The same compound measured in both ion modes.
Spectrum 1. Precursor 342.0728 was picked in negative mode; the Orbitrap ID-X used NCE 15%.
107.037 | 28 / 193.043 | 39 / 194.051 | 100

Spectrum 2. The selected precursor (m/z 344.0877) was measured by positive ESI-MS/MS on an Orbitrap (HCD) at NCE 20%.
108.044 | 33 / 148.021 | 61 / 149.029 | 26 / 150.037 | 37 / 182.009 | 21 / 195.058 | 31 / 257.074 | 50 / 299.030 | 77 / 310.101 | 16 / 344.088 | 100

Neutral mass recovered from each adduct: 343.0801 from 342.0728 as [M-H]-; 343.0804 from 344.0877 as [M+H]+.
Q: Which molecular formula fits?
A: C17H17N3OS2
Q: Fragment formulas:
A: from the [M+H]+ precursor, 299.030 C15H11N2OS2+, 257.074 C14H13N2OS+, 150.037 C8H8NS+, 148.021 C8H6NS+, 108.044 C6H6NO+
Q: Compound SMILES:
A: CCNC(=S)Nc1ccc(OCc2nc3ccccc3s2)cc1
